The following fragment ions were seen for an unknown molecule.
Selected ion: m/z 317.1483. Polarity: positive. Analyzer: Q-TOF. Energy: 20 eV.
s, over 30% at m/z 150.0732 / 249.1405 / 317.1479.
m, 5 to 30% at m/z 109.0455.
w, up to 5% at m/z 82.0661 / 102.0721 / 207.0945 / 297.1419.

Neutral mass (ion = [M+H]+): 317.1483 - 1.0073 = 316.1410 Da.
formula_candidates=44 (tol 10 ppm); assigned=C15H19F3N2O2; error=+3.7 ppm; rdbe=6
Annotated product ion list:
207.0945 C8H13F2N2O2+, loss of C7H7F
150.0732 C6H10F2NO+, loss of C9H10FNO
109.0455 C4H7F2O+, loss of C11H13FN2O
102.0721 C5H9FN+, loss of C10H11F2NO2
82.0661 C5H8N+, loss of C10H12F3NO2
Formula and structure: C15H19F3N2O2; CN(Cc1ccc(F)cc1)C(=O)CN1CCC(OC(F)F)C1
